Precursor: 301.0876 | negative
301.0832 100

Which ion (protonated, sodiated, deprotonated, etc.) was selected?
[M+Cl]-
Determine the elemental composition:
C14H19ClN2O
MS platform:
Orbitrap ID-X
Collision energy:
15% (normalized)
